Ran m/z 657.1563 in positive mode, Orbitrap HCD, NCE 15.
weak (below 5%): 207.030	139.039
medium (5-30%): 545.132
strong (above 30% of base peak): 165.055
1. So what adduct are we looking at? [M+H]+
2. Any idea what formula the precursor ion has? C30H29N2O15+
3. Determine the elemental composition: C30H28N2O15
4. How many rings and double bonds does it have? 18
5. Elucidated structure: C=C(Oc1cc(C(=O)OCC2OC(n3ccc(=O)[nH]c3=O)C(OC(C)=O)C2OC(=O)c2c(C)cc(O)cc2OC)ccc1O)C(=O)O
